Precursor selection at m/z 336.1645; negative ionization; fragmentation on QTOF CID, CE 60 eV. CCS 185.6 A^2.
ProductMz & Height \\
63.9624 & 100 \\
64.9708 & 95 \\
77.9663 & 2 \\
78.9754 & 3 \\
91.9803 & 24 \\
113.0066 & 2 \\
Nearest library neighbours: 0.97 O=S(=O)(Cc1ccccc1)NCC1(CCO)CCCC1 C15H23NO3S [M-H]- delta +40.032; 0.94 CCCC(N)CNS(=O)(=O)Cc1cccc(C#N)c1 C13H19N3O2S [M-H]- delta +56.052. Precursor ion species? [M-H]-. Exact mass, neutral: 337.1712. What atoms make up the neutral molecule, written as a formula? C18H27NO3S. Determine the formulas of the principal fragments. 91.9803 CH2NO2S-, 64.9708 HO2S-, 63.9624 O2S-. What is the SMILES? O=S(=O)(NCC1CCC(c2ccccc2)CC1)C1CCOCC1.
